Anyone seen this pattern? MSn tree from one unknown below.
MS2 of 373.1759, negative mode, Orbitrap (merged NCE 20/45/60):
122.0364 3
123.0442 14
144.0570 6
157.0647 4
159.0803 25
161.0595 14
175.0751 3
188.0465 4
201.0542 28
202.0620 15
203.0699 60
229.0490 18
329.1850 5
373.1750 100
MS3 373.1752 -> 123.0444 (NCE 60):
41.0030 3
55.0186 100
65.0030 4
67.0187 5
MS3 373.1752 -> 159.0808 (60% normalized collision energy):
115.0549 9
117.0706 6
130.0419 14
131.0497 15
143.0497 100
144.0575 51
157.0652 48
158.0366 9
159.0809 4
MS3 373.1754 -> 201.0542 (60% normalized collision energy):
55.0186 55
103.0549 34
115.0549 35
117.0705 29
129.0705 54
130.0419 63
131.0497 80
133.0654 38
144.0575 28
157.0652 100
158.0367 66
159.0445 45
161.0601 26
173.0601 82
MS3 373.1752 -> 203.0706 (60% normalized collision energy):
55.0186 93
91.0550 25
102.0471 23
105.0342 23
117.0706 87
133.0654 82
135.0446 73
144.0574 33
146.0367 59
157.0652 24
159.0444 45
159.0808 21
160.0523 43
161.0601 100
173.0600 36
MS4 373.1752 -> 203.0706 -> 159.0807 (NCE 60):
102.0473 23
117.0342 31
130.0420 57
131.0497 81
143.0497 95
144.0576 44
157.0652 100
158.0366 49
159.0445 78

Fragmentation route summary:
C20H25N2O5- -(C9H14N2O4)-> C11H11O-
C20H25N2O5- -(C8H16N2O2)-> C12H9O3-
C20H25N2O5- -(C8H14N2O2)-> C12H11O3- -(CO2)-> C11H11O-
1. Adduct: [M-H]-
2. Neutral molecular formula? C20H26N2O5
3. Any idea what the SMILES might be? Cc1c(CC(=O)NCCCN2CCOCC2)c(=O)oc2c(C)c(O)ccc12
4. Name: 2-(7-hydroxy-4,8-dimethyl-2-oxo-2H-chromen-3-yl)-N-[3-(4-morpholinyl)propyl]acetamide
